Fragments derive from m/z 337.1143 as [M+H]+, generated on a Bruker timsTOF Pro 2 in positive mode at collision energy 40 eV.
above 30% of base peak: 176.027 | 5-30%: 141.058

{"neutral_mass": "336.1063", "candidate_formulas": "C12H16ClF3N6 (-2.0 ppm), C17H21ClN2OS (+2.1 ppm), C11H17FN4O7 (-3.3 ppm), C9H16F4N4O5 (+4.0 ppm), C9H18Cl2N10 (-6.8 ppm); 83 CHNOPSFCl formulas within 10 ppm", "formula": "C17H21ClN2OS", "rdbe": "8", "smiles": "OCCN(Cc1ccc(Cl)c2cccnc12)C1CCSCC1"}
